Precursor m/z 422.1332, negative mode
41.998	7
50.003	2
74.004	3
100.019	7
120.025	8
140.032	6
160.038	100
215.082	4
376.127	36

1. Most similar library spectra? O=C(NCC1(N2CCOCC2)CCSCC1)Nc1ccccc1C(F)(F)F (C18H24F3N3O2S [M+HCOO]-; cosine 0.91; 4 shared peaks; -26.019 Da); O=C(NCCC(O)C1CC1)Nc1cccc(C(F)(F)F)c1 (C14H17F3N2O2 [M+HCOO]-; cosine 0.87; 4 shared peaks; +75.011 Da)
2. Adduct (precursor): [M+HCOO]-
3. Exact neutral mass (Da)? 377.1351
4. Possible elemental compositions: C19H18F3N3O2 (-0.3 ppm), C12H27NO10S (-1.5 ppm), C15H30Cl2FNO2S (-2.2 ppm); 51 CHNOPSFCl formulas within 5 ppm
5. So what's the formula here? C19H18F3N3O2
6. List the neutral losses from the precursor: CH2O2 (formic acid from the adduct) to 376.127
7. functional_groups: lactam, urea, benzene ring, trifluoromethyl
8. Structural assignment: FC(F)(F)c1ccccc1NC(=O)NCC1CC(=O)N(c2ccccc2)C1
9. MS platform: Orbitrap ID-X, MSn scans merged into one pseudo-MS2
10. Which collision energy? NCE 15/20/40/60 merged
